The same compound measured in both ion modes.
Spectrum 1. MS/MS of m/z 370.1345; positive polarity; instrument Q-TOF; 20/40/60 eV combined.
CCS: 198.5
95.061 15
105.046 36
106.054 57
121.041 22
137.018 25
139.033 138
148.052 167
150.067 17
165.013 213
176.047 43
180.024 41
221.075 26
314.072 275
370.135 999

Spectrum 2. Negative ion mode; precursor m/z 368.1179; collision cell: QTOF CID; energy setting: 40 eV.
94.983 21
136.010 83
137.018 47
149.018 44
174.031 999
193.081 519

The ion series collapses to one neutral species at 369.1272 from 370.1345 as [M+H]+; 369.1252 from 368.1179 as [M-H]-.
formula	C18H19N5O2S
fragments	from the [M-H]- precursor, 193.081 C10H13N2S-, 174.031 C8H4N3O2-, 149.018 C7H5N2S-, 137.018 C6H5N2S-, 136.010 C6H4N2S-
smiles	Cc1nn(CC(C)C)c2sc(C(=O)Nc3ccc4[nH]c(=O)[nH]c4c3)cc12
